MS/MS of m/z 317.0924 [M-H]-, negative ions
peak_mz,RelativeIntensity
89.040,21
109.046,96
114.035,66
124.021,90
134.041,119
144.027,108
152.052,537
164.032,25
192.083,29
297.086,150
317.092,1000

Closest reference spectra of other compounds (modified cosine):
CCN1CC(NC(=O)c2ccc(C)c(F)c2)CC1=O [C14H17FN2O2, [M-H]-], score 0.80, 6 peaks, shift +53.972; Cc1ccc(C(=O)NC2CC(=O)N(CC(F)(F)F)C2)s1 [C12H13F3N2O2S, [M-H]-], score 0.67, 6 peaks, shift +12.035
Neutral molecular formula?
C14H14F4N2O2
NEUTRAL_LOSSES:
FH (hydrogen fluoride) to 297.086
Propose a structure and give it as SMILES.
Cc1ccc(F)cc1C(=O)NC1CC(=O)N(CC(F)(F)F)C1
Identified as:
5-fluoro-2-methyl-N-[5-oxo-1-(2,2,2-trifluoroethyl)pyrrolidin-3-yl]benzamide
Instrument:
Bruker timsTOF Pro 2
CE:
stepped 20/40/60 eV
CCS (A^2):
168.0
